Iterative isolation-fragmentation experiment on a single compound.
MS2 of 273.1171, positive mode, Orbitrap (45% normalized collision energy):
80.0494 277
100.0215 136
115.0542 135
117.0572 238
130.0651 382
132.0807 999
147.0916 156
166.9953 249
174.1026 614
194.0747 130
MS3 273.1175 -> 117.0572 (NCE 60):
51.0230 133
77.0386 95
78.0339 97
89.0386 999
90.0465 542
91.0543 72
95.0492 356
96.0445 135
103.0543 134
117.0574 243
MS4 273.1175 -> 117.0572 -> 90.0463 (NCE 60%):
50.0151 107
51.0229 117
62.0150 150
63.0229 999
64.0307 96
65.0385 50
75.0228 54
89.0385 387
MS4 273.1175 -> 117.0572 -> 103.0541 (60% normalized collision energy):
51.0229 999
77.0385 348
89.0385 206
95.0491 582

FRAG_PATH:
C14H17N4S+ -(C6H10N3S)-> C8H7N+ -(CHN)-> C7H6+
C14H17N4S+ -(C6H10N3S)-> C8H7N+ -(N)-> C8H7+
ADDUCT	[M+H]+
FORMULA	C14H16N4S
SMILES	c1cncc(C2CCCN2c2nc(C3CC3)ns2)c1
